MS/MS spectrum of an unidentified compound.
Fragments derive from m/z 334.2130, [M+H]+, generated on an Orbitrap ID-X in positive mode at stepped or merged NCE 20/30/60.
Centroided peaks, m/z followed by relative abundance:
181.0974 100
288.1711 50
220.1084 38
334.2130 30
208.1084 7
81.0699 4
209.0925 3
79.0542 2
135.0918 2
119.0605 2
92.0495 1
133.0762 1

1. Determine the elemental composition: C18H27N3O3
2. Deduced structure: CCOC1(C)CCN(C(=O)c2cc(N3CCOCC3)ccn2)CC1
